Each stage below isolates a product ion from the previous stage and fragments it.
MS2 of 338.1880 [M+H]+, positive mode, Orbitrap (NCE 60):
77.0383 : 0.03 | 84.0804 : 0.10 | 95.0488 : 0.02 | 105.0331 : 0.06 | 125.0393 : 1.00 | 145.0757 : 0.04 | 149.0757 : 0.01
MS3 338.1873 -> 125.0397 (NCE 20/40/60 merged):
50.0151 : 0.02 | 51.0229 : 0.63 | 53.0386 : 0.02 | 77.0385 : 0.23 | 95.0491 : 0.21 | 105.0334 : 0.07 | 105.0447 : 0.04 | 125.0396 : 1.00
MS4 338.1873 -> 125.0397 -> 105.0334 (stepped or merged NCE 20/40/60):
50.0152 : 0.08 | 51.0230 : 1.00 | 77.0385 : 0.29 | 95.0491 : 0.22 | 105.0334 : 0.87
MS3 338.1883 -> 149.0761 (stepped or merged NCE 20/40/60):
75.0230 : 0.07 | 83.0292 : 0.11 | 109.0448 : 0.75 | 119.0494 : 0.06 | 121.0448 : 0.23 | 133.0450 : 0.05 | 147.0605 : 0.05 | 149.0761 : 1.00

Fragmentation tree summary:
C17H25FN3O3+ -(C10H19N3O2)-> C7H6FO+ -(FH)-> C7H5O+
1. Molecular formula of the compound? C17H24FN3O3
2. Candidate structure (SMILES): CCOc1ccc(CNC(=O)N2CCCC(C(=O)NC)C2)cc1F
